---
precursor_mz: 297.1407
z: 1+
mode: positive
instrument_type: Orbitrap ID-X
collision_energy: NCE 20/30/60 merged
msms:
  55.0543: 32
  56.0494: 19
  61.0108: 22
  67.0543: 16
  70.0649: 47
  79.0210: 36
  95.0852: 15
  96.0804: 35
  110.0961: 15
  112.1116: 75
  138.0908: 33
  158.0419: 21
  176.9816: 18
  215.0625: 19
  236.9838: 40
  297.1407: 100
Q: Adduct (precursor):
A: [M+H-H2O]+
Q: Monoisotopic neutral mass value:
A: 314.1442
Q: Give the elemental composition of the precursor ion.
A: C15H19F2N2O2+
Q: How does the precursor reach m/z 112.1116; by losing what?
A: C8H5F2NO2
Q: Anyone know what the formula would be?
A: C15H20F2N2O3
Q: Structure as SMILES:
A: C1(O)(CC)CCN(C(=O)Nc2cc(F)c(F)cc2OC)CC1
